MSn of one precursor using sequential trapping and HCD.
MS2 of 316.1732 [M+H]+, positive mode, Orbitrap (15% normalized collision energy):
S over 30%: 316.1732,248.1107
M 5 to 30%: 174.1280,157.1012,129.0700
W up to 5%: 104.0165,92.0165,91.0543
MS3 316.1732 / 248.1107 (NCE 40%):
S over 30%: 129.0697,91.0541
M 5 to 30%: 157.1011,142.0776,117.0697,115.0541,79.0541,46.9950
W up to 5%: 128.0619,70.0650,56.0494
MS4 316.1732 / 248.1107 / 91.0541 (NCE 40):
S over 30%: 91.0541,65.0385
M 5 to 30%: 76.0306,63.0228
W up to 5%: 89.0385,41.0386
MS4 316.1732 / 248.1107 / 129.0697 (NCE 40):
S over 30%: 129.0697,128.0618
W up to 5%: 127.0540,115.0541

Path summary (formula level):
C19H26NOS+, minus C5H8 gives C14H18NOS+, minus C7H11NOS gives C7H7+
C19H26NOS+, minus C5H8 gives C14H18NOS+, minus C4H9NOS gives C10H9+
- Composition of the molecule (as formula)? C19H25NOS
- SMILES: O=C(CSC1CCCC1)N1CC2(CC(c3ccccc3)C2)C1
